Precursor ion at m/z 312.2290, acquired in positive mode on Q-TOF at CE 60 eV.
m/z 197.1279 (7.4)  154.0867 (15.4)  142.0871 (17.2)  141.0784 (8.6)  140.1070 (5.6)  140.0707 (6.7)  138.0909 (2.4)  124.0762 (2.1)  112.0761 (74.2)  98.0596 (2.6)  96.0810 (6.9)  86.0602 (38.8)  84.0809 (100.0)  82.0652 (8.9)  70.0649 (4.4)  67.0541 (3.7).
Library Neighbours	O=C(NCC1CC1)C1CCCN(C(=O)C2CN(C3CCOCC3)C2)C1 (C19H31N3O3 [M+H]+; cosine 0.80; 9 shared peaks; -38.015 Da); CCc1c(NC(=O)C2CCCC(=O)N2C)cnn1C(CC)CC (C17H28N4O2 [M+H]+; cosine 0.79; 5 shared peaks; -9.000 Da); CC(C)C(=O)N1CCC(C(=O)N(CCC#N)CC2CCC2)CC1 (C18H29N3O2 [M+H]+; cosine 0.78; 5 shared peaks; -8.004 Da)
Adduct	[M+H]+
Neutral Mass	311.2209
Formula	C16H29N3O3
Fragments	112.0761 C6H10NO+, 86.0602 C4H8NO+, 84.0809 C5H10N+
Groups	amide; secondary amine; tertiary amine; morpholine; pyrrolidine
Smiles	CC1CN(CC2CCCN2C(=O)C2CNCCO2)CC(C)O1
